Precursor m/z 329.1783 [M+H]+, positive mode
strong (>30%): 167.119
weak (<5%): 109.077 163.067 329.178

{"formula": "C18H21FN4O", "fragments": "167.119 C9H15N2O+", "groups": "methoxy; benzene ring; pyridine; pyrazole; aryl fluoride", "smiles": "COCCn1nc(C)c(CNc2ccnc3cc(F)ccc23)c1C", "instrument": "Bruker timsTOF Pro 2", "collision_energy": "20 eV", "ccs": "183.8"}
